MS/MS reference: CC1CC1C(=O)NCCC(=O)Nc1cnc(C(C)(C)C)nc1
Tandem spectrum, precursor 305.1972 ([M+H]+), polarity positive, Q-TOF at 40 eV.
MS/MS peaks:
<pre>
83.050 ... 42 [C5H7O+]
112.076 ... 3 [C6H10NO+]
123.056 ... 3 [C6H7N2O+]
137.095 ... 4
152.119 ... 35 [C8H14N3+]
153.103 ... 5 [C8H13N2O+]
178.098 ... 9 [C9H12N3O+]
190.098 ... 2 [C10H12N3O+]
191.106 ... 19
194.129 ... 7 [C10H16N3O+]
206.129 ... 100 [C11H16N3O+]
223.156 ... 7 [C11H19N4O+]
</pre>
CCS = 182.7
